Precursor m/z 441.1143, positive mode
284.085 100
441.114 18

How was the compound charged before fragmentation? [M+H]+
Determine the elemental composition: C22H21ClN4O2S
Neutral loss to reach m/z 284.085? C7H8ClNO
Best-matching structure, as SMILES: COc1ccc(Cl)cc1NC(=O)CSc1nccc(N2CCc3ccccc3C2)n1
Which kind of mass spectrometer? Orbitrap ID-X
Collision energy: 20% (normalized)
